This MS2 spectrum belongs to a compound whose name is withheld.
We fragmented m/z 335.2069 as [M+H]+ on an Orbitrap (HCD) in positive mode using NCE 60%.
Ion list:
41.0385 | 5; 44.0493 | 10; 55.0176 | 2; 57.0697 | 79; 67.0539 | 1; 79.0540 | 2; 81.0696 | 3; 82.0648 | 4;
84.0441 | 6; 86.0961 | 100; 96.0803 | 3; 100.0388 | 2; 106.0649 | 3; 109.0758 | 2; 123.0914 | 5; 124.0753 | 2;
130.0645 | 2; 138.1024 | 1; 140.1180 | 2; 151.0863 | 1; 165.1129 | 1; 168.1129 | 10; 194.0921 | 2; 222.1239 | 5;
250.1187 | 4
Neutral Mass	334.2005
Precursor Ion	C17H27N4O3+
Fragments	222.1239 C11H16N3O2+, 168.1129 C8H14N3O+, 123.0914 C7H11N2+, 86.0961 C5H12N+, 84.0441 C4H6NO+, 57.0697 C4H9+, 44.0493 C2H6N+, 41.0385 C3H5+
Diagnostic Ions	57.0697 = butyl cation
Formula	C17H26N4O3
Smiles	CC(C)CN1CC(C(=O)N2CCC(Cc3ncon3)CC2)CC1=O
